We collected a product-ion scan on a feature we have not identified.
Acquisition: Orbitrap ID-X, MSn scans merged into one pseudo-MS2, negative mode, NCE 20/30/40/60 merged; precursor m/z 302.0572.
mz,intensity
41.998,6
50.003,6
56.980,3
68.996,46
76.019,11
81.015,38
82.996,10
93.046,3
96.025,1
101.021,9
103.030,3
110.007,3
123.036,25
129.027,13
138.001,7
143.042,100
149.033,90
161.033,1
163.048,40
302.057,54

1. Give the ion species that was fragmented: [M-H]-
2. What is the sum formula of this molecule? C12H12F3N3OS
3. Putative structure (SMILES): Cc1cc(C(F)(F)F)nn1CC(=O)NCc1cccs1
4. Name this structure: 2-[5-methyl-3-(trifluoromethyl)-1H-pyrazol-1-yl]-N-(2-thienylmethyl)acetamide
